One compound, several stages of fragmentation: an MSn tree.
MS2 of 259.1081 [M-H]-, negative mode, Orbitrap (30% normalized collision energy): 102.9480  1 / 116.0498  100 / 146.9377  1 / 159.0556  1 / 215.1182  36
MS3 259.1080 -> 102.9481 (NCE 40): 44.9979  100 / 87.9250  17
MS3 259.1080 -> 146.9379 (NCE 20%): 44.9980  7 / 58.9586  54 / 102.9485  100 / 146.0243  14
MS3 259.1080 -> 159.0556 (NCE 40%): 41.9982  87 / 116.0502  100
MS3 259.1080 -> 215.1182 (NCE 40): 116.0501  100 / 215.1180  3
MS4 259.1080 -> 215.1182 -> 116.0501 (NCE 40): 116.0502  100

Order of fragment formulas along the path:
C14H15N2O3- -(C5H8O2)-> C9H7N2O-
C14H15N2O3- -(CO2)-> C13H15N2O- -(C5H9NO)-> C8H6N-
Top-ranked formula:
C14H16N2O3
Write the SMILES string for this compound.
c12ccccc1cc(C(=O)NC(CCC)C(=O)O)[nH]2
Compound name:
N-(1H-indol-2-ylcarbonyl)norvaline
